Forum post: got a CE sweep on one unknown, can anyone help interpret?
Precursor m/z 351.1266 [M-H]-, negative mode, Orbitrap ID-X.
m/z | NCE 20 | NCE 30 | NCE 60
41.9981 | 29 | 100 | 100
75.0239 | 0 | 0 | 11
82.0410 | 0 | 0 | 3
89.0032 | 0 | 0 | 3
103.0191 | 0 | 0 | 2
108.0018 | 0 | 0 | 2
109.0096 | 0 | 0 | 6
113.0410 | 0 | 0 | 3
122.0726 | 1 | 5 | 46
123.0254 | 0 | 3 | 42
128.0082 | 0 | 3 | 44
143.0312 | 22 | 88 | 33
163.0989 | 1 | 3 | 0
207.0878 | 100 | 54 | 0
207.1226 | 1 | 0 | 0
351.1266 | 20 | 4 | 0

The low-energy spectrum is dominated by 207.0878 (C9H11N4O2-), the high-energy spectrum by 41.9981 (CNO-).
Question: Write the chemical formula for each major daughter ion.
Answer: 207.0878 C9H11N4O2-; 143.0312 C7H5F2O-; 128.0082 C6H2F2O-; 123.0254 C7H4FO-; 122.0726 C6H8N3-; 41.9981 CNO-
Question: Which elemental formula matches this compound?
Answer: C16H18F2N4O3
Question: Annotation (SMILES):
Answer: COc1ccc(F)c(C(=O)NCC2CCC(c3n[nH]c(C)n3)O2)c1F
